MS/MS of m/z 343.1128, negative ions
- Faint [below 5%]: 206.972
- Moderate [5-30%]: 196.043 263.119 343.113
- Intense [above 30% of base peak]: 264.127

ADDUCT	[M-H]-
FORMULA	C18H20N2O3S
PRECURSOR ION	C18H19N2O3S-
FRAGMENTS	264.127 C17H16N2O-, 263.119 C17H15N2O-, 196.043 C9H10NO2S-
SMILES	CCc1ccc(NC(=O)c2ccc3c(c2)CCN3S(C)(=O)=O)cc1
INSTRUMENT	Orbitrap ID-X
COLLISION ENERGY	30% (normalized)
